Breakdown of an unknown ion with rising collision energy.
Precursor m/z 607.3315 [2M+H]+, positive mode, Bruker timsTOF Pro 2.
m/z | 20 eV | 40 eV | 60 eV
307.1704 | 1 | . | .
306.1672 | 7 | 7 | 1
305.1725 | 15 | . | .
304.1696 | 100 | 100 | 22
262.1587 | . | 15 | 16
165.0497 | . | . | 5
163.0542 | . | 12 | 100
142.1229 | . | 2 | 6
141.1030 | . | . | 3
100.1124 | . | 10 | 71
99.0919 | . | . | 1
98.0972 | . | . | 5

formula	C13H25N3O3S
smiles	CC(=O)N1CCCN(S(=O)(=O)N2CCC(C)CC2)CC1
